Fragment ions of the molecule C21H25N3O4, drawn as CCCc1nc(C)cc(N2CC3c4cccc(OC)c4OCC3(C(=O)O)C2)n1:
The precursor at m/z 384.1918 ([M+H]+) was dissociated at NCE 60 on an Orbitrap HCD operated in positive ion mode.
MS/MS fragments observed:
#peak_mz  RA  ion
123.079  100  C6H9N3+
248.139  57  C13H18N3O2+
148.052  48  C9H8O2+
152.118  42  C8H14N3+
164.118  32  C9H14N3+
202.134  16  C12H16N3+
136.087  15  C7H10N3+
162.103  9  C9H12N3+
